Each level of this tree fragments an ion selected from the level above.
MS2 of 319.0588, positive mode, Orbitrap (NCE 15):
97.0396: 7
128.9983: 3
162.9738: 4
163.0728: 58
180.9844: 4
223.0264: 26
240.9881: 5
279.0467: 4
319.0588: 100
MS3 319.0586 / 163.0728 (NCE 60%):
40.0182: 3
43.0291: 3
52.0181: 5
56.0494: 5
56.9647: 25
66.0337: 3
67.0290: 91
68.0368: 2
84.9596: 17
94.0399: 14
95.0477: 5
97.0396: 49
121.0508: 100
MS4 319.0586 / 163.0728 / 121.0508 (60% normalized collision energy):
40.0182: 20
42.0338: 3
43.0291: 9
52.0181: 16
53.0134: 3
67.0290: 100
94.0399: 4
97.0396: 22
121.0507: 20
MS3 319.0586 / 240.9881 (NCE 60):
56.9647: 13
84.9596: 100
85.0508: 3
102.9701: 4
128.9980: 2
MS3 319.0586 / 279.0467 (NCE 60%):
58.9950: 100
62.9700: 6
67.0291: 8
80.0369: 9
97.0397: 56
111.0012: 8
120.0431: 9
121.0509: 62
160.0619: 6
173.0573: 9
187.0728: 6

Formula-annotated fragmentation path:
C10H10F3N6OS+, minus F2H2 gives C10H8FN6OS+
Q: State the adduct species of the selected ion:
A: [M+H]+
Q: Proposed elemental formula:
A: C10H9F3N6OS
Q: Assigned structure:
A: CC(SC(F)(F)F)C(=O)Nc1ncnn1-c1ncccn1
